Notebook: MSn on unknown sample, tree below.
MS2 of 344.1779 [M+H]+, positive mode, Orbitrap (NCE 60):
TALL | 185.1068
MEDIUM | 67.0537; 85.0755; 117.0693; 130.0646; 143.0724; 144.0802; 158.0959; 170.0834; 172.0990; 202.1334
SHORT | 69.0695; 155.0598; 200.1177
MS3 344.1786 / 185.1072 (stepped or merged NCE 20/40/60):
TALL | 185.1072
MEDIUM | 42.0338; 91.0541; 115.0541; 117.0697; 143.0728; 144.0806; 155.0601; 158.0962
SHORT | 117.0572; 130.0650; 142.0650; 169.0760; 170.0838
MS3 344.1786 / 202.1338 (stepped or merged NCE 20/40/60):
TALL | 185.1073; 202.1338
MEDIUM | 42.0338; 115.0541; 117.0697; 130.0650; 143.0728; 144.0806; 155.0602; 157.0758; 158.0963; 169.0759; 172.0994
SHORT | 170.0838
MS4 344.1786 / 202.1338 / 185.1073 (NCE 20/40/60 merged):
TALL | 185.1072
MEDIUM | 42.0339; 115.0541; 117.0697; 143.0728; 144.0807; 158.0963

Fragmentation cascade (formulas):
C19H26N3OS+, minus C7H13NOS gives C12H13N2+
C19H26N3OS+, minus C7H10OS gives C12H16N3+, minus H3N gives C12H13N2+
- Neutral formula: C19H25N3OS
- Structure, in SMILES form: Cn1cc(-c2ccc(CCNC(=O)CSC3CCCC3)cc2)cn1
- Putative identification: 2-(cyclopentylsulfanyl)-N-{2-[4-(1-methyl-1H-pyrazol-4-yl)phenyl]ethyl}acetamide
